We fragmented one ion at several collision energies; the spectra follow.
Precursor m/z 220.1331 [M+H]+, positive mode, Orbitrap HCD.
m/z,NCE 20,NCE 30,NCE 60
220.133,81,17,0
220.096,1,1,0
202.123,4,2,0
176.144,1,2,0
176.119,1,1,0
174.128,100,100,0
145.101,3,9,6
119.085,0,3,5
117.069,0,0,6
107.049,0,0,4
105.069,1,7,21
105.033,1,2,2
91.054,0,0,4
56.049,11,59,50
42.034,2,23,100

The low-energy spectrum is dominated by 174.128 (C12H16N+), the high-energy spectrum by 42.034 (C2H4N+).
{"formula": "C13H17NO2", "smiles": "Cc1cccc(C2(C(=O)O)CCNCC2)c1"}
